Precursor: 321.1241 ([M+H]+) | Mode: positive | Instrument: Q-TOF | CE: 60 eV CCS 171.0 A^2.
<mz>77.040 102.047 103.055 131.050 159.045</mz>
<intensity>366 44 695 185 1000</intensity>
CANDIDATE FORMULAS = C10H18FN6O3P (+1.9 ppm), C19H16N2O3 (+2.3 ppm), C14H17ClN6O (+5.0 ppm), C19H16F4 (-6.2 ppm), C12H21N2O6P (+9.7 ppm); 58 CHNOPSFCl formulas within 10 ppm
FORMULA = C19H16N2O3
SMILES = c1ccc2oc(C)c(C(=O)N3c4ccccc4CC3C(N)=O)c2c1
